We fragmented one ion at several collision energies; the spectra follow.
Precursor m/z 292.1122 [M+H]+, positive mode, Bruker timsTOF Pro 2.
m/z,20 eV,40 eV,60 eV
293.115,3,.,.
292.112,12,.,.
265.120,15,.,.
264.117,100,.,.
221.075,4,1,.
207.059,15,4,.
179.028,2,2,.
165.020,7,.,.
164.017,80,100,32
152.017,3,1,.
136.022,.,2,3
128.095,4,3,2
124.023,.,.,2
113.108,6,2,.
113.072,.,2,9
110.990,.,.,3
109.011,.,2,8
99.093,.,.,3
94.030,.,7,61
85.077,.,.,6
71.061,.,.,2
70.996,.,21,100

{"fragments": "264.117 C13H18N3OS+; 207.059 C10H11N2OS+; 164.017 C8H6NOS+; 94.030 C5H4NO+", "formula": "C14H17N3O2S", "smiles": "CCC1C(=O)NCCN1Cc1csc(-c2ccoc2)n1", "name": "3-ethyl-4-{[2-(furan-3-yl)-1,3-thiazol-4-yl]methyl}piperazin-2-one"}
